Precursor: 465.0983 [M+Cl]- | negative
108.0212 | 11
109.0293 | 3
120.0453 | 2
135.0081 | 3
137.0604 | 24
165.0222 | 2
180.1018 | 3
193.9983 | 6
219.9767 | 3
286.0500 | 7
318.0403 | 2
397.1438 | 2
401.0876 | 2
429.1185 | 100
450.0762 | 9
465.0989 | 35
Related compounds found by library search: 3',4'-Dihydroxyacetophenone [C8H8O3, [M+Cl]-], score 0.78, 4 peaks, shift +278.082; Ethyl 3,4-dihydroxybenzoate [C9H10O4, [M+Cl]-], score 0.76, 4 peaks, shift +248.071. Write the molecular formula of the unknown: C20H22ClF3N2O3. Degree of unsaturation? 9. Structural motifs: amide, tertiary amine, benzene ring, trifluoromethyl, aryl chloride. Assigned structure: CCOc1cccc(OCCN(C)C)c1C(=O)Nc1ccc(Cl)c(C(F)(F)F)c1. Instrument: Orbitrap ID-X. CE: stepped or merged NCE 15/20/60.
